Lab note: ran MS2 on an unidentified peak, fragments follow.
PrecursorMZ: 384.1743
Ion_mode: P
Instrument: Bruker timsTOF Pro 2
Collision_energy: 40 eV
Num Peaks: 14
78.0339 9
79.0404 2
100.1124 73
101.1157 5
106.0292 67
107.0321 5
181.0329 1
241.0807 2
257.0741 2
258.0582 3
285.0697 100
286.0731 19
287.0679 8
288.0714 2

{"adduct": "[M+H]+", "formula": "C21H25N3O2S", "name": "N-[3-(3-ethylpyrrolidine-1-carbonyl)-4,5,6,7-tetrahydro-1-benzothiophen-2-yl]pyridine-3-carboxamide", "smiles": "CCC1CCN(C(=O)c2c(NC(=O)c3cccnc3)sc3c2CCCC3)C1"}
